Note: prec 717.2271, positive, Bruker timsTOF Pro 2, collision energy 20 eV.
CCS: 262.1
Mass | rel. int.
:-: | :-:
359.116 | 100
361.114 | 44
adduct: [2M+H]+
formula: C19H19ClN2O3
